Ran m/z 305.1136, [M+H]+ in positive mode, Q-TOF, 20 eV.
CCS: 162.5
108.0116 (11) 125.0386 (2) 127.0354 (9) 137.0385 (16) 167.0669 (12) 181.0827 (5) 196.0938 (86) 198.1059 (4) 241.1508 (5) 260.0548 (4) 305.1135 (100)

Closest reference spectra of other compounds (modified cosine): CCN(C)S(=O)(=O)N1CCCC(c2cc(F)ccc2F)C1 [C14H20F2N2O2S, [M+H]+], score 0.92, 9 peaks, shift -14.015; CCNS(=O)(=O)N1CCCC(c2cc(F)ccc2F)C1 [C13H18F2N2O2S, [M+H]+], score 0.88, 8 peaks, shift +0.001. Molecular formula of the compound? C13H18F2N2O2S. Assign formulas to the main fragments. 260.0548 C11H12F2NO2S+, 196.0938 C11H12F2N+, 181.0827 C11H11F2+, 167.0669 C10H9F2+, 127.0354 C7H5F2+, 108.0116 C2H6NO2S+. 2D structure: CN(C)S(=O)(=O)N1CCCC(c2cc(F)ccc2F)C1.
